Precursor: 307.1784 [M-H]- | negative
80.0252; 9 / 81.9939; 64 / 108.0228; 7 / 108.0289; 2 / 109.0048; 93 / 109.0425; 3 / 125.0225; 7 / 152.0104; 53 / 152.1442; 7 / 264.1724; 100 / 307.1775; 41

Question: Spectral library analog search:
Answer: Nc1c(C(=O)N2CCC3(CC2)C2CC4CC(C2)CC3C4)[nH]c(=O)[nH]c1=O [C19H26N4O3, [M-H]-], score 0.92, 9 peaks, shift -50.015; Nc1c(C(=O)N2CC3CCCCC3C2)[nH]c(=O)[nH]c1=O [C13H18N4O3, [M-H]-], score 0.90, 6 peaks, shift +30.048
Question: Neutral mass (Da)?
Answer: 308.1848
Question: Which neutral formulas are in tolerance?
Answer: C15H24N4O3 (+2.7 ppm), C13H26F2N4S (+3.4 ppm), C15H32O2S2 (+4.2 ppm), C14H28O7 (+7.1 ppm), C12H28N4O3S (-8.2 ppm); 14 CHNOPSFCl formulas within 10 ppm
Question: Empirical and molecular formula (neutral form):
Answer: C15H24N4O3
Question: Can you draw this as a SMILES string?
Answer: CC(C)CCC1CCN(C(=O)c2[nH]c(=O)[nH]c(=O)c2N)CC1
Question: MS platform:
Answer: Bruker timsTOF Pro 2
Question: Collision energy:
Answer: 40 eV
Question: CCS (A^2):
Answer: 185.1
